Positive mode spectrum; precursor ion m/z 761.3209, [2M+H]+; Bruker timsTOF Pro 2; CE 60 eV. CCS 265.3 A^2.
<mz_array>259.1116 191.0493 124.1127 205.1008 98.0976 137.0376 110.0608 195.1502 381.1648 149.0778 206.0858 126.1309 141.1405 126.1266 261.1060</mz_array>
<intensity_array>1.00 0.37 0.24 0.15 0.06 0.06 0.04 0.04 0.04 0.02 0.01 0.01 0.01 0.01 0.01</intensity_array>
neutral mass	380.1570
formula	C19H25FN2O3S
rdbe	8
smiles	O=C(C1CCC1c1ccc(F)cc1)N1CC(S(=O)(=O)NC2CCCC2)C1
